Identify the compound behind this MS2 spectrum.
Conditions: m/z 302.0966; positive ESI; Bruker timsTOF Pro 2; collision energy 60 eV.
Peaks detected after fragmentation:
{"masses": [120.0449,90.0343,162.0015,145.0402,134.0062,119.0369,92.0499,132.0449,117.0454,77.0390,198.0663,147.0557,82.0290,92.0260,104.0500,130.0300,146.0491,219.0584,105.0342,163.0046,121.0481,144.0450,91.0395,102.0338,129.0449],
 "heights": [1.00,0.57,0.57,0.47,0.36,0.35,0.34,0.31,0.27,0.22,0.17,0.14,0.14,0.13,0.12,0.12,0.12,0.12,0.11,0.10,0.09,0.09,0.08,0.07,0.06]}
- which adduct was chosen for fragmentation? [M+H]+
- What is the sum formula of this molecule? C15H15N3O2S
- Any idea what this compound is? 2-{[(1,2-oxazol-3-yl)methyl]sulfanyl}-3-propyl-3,4-dihydroquinazolin-4-one
- 2D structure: CCCn1c(SCc2ccon2)nc2ccccc2c1=O
